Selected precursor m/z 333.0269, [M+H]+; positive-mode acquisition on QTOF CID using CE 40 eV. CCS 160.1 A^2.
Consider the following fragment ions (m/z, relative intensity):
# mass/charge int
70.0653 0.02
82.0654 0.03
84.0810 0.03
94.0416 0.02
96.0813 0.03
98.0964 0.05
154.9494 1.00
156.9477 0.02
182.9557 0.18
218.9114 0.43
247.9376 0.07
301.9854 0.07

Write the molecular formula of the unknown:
C12H17BrN2O2S
Assigned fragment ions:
301.9854 C11H13BrNO2S+, 247.9376 C7H7BrNO2S+, 218.9114 C6H4BrO2S+, 154.9494 C6H4Br+, 98.0964 C6H12N+, 84.0810 C5H10N+
Molecular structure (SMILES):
CNCC1CCCN1S(=O)(=O)c1ccccc1Br
